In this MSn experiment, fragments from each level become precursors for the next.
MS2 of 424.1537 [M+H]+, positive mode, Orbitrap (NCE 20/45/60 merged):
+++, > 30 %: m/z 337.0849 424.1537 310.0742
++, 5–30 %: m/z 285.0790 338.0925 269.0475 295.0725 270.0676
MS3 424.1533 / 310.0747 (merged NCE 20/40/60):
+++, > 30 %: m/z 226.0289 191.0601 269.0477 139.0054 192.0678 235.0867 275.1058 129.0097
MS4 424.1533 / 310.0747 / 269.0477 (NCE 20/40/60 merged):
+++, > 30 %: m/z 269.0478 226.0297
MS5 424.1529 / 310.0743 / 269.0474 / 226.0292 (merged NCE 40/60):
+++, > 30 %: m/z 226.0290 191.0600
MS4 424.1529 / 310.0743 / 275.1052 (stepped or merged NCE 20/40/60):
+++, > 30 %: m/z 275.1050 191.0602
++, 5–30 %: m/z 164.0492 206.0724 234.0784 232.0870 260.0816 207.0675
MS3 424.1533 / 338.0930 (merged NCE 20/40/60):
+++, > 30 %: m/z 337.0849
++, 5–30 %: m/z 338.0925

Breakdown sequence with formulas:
C22H23ClN5O2+, minus C5H10N2O gives C17H13ClN3O+, minus C2H3N gives C15H10ClN2O+, minus C2H3O gives C13H7ClN2+
C22H23ClN5O2+, minus C5H10N2O gives C17H13ClN3O+, minus Cl gives C17H13N3O+
FORMULA: C22H22ClN5O2
SMILES: c1(OC)ccc2c(c1)C(c1ccc(Cl)cc1)=NC(CC(=O)NCC)c1nnc(C)n1-2
